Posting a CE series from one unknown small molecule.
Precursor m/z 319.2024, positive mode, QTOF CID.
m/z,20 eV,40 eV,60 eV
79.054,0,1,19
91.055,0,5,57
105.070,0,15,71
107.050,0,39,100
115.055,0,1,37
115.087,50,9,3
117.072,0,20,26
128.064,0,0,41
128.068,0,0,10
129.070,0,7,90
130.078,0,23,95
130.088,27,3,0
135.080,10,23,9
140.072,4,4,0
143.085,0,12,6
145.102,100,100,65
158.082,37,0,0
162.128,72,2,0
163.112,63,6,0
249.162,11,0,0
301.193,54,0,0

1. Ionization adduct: [M+H]+
2. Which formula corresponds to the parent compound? C18H26N2O3
3. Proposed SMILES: Cc1ccccc1C1CC(NC(=O)C(CO)NC(=O)C(C)C)C1
